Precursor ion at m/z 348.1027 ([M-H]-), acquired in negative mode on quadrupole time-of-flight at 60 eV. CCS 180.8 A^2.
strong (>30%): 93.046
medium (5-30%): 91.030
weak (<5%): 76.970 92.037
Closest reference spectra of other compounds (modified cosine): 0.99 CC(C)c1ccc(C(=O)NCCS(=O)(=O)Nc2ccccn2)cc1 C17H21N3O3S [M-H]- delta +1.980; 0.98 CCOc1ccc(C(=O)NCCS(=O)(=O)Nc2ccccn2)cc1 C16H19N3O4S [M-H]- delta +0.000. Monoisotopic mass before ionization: 349.1096. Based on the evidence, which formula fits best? C16H19N3O4S. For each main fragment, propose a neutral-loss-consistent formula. 93.046 C5H5N2-, 91.030 C5H3N2-, 76.970 CHO2S-. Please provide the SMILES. COc1cc(C(=O)NCCS(=O)(=O)Nc2ccccn2)ccc1C.
